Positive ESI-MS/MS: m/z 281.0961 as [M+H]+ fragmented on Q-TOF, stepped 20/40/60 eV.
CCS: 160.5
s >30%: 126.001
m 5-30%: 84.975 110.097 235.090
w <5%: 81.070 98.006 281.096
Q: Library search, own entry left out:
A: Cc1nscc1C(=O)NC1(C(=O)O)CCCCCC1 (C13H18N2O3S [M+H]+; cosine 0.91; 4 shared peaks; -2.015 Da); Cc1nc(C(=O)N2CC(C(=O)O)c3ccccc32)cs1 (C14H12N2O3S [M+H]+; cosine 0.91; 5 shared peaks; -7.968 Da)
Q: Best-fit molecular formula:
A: C13H16N2O3S
Q: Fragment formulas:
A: 235.090 C12H15N2OS+; 126.001 C5H4NOS+; 110.097 C7H12N+; 98.006 C4H4NS+
Q: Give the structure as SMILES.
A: Cc1nscc1C(=O)N1CC2CCCC2C1C(=O)O
